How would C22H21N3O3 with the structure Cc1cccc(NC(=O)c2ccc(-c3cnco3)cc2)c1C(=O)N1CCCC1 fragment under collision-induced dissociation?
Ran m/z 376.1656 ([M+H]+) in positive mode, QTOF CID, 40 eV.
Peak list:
305.093:48[C18H13N2O3+] 172.040:100[C10H6NO2+] 160.040:30[C9H6NO2+] 144.044:3[C9H6NO+] 72.081:35[C4H10N+]
Collision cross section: 194.8
